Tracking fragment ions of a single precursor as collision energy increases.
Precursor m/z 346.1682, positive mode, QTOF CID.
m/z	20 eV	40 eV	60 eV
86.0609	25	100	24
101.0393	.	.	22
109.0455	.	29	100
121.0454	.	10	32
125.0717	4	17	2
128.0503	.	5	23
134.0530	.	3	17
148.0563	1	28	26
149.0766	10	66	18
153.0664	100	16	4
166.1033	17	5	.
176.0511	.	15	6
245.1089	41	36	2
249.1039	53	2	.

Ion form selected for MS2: [M+H]+
What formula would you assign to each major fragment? 176.0511 C10H7FNO+; 166.1033 C10H13FN+; 149.0766 C10H10F+; 148.0563 C9H7FN+; 134.0530 C9H7F+; 121.0454 C8H6F+; 109.0455 C7H6F+; 86.0609 C4H8NO+
Identify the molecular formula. C17H20FN5O2
In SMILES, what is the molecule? CN(C)C(=O)Cn1cc(C(=O)N2CCCC2c2cccc(F)c2)nn1
Which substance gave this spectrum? 2-{4-[2-(3-fluorophenyl)pyrrolidine-1-carbonyl]-1H-1,2,3-triazol-1-yl}-N,N-dimethylacetamide
